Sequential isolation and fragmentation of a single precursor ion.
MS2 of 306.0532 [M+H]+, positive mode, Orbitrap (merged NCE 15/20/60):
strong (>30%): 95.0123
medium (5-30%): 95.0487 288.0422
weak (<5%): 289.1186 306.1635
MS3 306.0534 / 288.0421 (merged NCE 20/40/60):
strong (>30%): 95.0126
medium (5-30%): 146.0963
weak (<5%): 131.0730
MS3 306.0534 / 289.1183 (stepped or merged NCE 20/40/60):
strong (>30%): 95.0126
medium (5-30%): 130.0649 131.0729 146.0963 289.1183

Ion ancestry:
C15H13ClNO4+, minus H2O gives C15H11ClNO3+
Identify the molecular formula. C15H12ClNO4
Enter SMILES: Cc1ccc(Cl)c2c1NC(=O)C2(O)CC(=O)c1ccco1
